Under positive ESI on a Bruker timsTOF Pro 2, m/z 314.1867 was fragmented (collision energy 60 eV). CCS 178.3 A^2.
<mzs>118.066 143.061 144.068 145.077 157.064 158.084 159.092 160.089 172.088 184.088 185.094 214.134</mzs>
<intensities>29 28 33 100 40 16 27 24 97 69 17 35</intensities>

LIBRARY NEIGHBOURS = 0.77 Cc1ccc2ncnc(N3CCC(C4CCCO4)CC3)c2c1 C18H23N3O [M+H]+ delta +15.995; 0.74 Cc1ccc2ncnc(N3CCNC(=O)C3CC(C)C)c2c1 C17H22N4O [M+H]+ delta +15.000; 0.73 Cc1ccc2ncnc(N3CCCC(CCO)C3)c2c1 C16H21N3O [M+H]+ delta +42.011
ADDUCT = [M+H]+
FORMULA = C18H23N3O2
FRAGMENTS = 214.134 C13H16N3+; 184.088 C11H10N3+; 172.088 C10H10N3+; 145.077 C9H9N2+; 144.068 C9H8N2+
SMILES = Cc1ccc2ncnc(N3CCCC3C(=O)OC(C)(C)C)c2c1
